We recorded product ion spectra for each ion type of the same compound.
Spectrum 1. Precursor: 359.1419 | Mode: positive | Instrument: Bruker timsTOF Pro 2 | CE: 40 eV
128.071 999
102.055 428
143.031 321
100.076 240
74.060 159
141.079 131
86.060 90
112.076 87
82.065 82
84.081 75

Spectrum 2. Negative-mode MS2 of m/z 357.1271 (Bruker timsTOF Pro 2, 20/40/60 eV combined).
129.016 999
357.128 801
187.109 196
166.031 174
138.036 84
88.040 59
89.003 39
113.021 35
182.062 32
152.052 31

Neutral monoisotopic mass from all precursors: 358.1346 from 359.1419 as [M+H]+; 358.1344 from 357.1271 as [M-H]-.
1. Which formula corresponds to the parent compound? C16H20F2N2O5
2. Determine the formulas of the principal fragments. from the [M-H]- precursor, 187.109 C8H15N2O3-, 166.031 C8H5FNO2-, 138.036 C7H5FNO-, 129.016 C6H3F2O-, 88.040 C3H6NO2-
3. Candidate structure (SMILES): CN(CC(=O)O)CC1CN(C(=O)COc2ccc(F)cc2F)CCO1
